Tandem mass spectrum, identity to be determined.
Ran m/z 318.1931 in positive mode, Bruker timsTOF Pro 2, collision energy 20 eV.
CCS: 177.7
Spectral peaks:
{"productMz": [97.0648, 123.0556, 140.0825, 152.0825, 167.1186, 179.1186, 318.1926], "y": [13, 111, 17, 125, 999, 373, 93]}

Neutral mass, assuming [M+H]+: 318.1931 - 1.0073 = 317.1858 Da.
15 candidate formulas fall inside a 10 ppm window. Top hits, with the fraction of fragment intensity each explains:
C13H24FN5O3 -1.6 ppm, 100%
C16H23N5O2 +2.0 ppm, 100%
C14H28N3O3P -3.2 ppm, 100%
C13H27N5O2S -8.6 ppm, 100%
Tied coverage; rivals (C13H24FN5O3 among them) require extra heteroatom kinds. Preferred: C16H23N5O2, +2.0 ppm, RDBE 8.
Peak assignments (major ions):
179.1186 C10H15N2O+, loss of C6H9N3O
167.1186 C9H15N2O+, loss of C7H9N3O
152.0825 C7H10N3O+, loss of C9H14N2O
123.0556 C6H7N2O+, loss of C10H17N3O
Q: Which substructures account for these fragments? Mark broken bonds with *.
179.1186 *CC1CCCOC1c1ccnn1C
167.1186 *C1CCCOC1c1ccnn1C
152.0825 *CNC(=O)c1cc(CC)n[nH]1
123.0556 *C(=O)c1cc(CC)n[nH]1
Answer: C16H23N5O2, CCc1cc(C(=O)NCC2CCCOC2c2ccnn2C)[nH]n1
